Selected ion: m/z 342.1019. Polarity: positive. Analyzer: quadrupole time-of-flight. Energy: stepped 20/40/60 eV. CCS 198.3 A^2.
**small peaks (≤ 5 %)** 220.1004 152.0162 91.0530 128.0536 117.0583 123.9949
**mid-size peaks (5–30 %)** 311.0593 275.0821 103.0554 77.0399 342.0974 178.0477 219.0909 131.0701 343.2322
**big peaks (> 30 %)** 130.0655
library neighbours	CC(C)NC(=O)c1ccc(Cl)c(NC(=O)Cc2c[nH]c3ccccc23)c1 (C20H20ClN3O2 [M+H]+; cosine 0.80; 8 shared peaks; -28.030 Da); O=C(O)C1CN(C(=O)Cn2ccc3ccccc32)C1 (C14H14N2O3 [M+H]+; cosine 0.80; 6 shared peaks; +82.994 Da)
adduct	[M+H]+
candidate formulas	C11H10F3N9O (-4.2 ppm), C18H16ClN3O2 (+4.5 ppm), C11H13ClFN9O (+9.0 ppm); 76 CHNOPSFCl formulas within 10 ppm
formula	C18H16ClN3O2
fragments	311.0593 C17H12ClN2O2+; 275.0821 C17H11N2O2+; 219.0909 C15H11N2+; 130.0655 C9H8N+; 123.9949 C6H3ClN+; 117.0583 C8H7N+; 77.0399 C6H5+
smiles	CNC(=O)c1ccc(Cl)c(NC(=O)Cc2c[nH]c3ccccc23)c1
name	4-chloro-3-[2-(1H-indol-3-yl)acetamido]-N-methylbenzamide
